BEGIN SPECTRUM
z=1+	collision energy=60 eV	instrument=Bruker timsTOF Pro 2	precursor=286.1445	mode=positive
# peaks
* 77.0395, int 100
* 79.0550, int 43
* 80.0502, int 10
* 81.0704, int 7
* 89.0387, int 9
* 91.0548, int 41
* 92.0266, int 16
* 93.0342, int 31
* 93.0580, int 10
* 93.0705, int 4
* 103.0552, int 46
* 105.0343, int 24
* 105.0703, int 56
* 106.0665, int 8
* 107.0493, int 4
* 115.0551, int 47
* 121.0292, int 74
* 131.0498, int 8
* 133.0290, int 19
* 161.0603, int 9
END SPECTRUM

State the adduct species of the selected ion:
[M+H]+
Annotated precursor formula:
C17H20NO3+
For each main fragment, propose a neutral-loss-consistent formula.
121.0292 C7H5O2+, 105.0703 C8H9+, 77.0395 C6H5+
Neutral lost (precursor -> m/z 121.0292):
C10H15NO
Elemental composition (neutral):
C17H19NO3
Predicted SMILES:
C#CC1(O)CCN(C(=O)c2ccccc2OCC=C)CC1
